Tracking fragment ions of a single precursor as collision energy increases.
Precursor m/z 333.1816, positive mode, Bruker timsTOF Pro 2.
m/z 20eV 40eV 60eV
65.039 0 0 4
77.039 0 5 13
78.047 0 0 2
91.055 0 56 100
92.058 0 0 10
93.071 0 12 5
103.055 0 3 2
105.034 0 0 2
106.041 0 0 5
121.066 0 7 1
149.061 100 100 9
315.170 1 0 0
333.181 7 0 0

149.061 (C9H9O2+) is most intense at low collision energy but is overtaken by 91.055 (C7H7+) at high collision energy.
{"adduct": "[M+H]+", "formula": "C18H24N2O4", "name": "3-methoxy-2-methyl-N-[(2S,3S)-6-oxo-2-(oxolan-2-yl)piperidin-3-yl]benzamide", "smiles": "COc1cccc(C(=O)NC2CCC(=O)NC2C2CCCO2)c1C"}
